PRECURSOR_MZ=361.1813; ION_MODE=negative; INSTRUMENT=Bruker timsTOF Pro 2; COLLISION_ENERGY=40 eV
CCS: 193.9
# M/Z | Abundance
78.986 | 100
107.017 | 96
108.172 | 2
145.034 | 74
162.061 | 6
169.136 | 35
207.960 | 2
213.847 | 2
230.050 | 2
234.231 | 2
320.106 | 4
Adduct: [M+HCOO]-
Formula: C15H28N2O3S
Smiles: C1(NC(=O)NC2CCC(C)S(=O)(=O)C2)CC1CC(C)(C)C
Name: rac-3-[(1R,2R)-2-(2,2-dimethylpropyl)cyclopropyl]-1-(6-methyl-1,1-dioxo-1lambda6-thian-3-yl)urea
